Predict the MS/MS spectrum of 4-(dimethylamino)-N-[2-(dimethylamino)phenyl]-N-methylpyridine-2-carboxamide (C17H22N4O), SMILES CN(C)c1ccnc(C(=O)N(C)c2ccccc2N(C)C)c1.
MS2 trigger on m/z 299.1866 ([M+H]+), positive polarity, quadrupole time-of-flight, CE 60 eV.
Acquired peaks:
Big peaks (above 30% of base peak): [79.0419 [C5H5N+], 93.0579, 94.0657, 106.0532 [C6H6N2+], 121.0769 [C7H9N2+]]
Mid-size peaks (5-30%): [81.0576, 92.0498 [C6H6N+], 95.0609, 105.0451 [C6H5N2+], 119.0609 [C7H7N2+], 133.0766 [C8H9N2+], 162.0790 [C9H10N2O+]]
